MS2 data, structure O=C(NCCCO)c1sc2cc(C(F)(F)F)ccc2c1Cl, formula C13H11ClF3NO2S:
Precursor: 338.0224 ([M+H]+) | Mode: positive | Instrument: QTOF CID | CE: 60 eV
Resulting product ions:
234.959 100
190.987 46
199.991 39
262.954 27
214.953 4
165.964 3
156.019 3
180.992 3
